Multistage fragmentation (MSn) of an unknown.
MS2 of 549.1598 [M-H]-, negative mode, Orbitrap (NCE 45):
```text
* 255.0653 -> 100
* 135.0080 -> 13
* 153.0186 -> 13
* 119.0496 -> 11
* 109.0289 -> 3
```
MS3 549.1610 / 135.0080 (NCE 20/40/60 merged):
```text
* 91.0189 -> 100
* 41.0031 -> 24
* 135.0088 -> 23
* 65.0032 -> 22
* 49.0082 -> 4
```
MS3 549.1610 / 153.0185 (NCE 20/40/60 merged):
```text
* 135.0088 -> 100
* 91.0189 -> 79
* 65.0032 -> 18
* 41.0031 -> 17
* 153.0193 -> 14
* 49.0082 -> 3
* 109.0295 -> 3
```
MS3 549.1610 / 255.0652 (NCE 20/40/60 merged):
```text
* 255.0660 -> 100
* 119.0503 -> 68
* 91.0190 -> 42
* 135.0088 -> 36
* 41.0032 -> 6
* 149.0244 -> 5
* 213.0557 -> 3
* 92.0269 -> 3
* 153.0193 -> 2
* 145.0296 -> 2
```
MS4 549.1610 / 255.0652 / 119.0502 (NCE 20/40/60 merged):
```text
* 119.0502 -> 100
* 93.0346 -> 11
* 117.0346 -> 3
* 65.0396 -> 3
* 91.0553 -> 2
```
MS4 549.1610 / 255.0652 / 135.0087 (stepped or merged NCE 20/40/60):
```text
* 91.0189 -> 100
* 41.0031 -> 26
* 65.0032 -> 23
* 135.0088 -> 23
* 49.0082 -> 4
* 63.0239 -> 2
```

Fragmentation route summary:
C26H29O13-, minus C19H26O10 gives C7H3O3-
C26H29O13-, minus C19H24O9 gives C7H5O4-
C26H29O13-, minus C11H18O9 gives C15H11O4-, minus C7H4O3 gives C8H7O-
C26H29O13-, minus C11H18O9 gives C15H11O4-, minus C8H8O gives C7H3O3-
Q: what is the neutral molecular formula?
C26H30O13
Assigned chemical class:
Flavonoids
Give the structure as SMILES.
c1cc(C=CC(=O)c2ccc(OC3OC(CO)C(O)C(O)C3OC3OCC(O)(CO)C3O)cc2O)ccc1O
Any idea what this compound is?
Licraside
In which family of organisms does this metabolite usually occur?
Fabaceae
